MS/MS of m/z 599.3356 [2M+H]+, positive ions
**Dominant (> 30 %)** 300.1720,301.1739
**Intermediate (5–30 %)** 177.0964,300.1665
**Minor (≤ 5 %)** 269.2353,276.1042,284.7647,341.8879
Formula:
C17H21N3O2
What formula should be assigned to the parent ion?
C34H43N6O4+
What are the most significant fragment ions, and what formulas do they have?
300.1720 C17H22N3O2+
Instrument:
Bruker timsTOF Pro 2
Energy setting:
40 eV
Collision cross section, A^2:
240.5
